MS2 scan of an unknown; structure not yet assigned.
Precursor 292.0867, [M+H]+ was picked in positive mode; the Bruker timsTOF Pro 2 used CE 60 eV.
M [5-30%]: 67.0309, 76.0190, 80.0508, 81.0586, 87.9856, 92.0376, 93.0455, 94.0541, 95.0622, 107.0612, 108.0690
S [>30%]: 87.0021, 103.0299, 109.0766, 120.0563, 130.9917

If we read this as [M+H]+, the neutral should be 292.0867 - 1.0073 = 291.0794 Da.
Mass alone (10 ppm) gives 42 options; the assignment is C12H13N5O2S, error +1.5 ppm, RDBE 9.
Observed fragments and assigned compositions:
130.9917 C3H3N2O2S+, loss of C9H11N3
120.0563 C6H6N3+, loss of C6H8N2O2S
109.0766 C6H9N2+, loss of C6H5N3O2S
103.0299 C6H3N2+, loss of C6H11N3O2S
87.0021 C2H3N2S+, loss of C10H11N3O2
Fragments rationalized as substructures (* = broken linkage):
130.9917 *n1cnc(S(*)(=O)=O)c1
120.0563 *Nc1cc(C#N)ccn1
109.0766 *c1cn(C(C)C)cn1
103.0299 *c1cc(C#N)ccn1
Thus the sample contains N-(4-cyanopyridin-2-yl)-1-(propan-2-yl)-1H-imidazole-4-sulfonamide (C12H13N5O2S), drawn as CC(C)n1cnc(S(=O)(=O)Nc2cc(C#N)ccn2)c1.
